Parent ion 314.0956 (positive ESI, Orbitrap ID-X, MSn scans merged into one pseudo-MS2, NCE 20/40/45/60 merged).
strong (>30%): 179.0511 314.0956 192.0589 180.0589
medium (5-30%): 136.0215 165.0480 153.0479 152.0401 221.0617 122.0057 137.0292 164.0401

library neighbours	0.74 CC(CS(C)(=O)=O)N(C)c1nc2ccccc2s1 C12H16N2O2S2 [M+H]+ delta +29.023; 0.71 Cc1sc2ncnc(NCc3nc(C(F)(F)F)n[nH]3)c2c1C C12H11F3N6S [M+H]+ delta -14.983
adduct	[M+H]+
formula	C16H15N3O2S
fragments	221.0617 C10H11N3OS+, 192.0589 C9H10N3S+, 180.0589 C8H10N3S+, 179.0511 C8H9N3S+, 165.0480 C8H9N2S+
smiles	Cc1cc(C)c2sc(NC(=O)COc3ccccc3)nc2n1
